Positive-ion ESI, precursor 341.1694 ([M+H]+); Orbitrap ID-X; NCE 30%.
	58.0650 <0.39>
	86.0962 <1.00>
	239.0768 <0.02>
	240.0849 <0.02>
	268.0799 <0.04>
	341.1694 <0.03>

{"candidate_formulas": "C16H27ClF2O3 (+1.3 ppm), C19H29ClOS (-1.9 ppm), C20H24N2OS (+3.5 ppm); 21 CHNOPSFCl formulas within 5 ppm", "formula": "C20H24N2OS", "diagnostic_ions": "58.0650 = dimethyliminium", "class": "Organoheterocyclic compounds > Benzothiazines > Phenothiazines", "smiles": "N1(CCCN(C)C)c2ccccc2Sc2ccc(C(=O)CC)cc21", "name": "Propionylpromazine"}
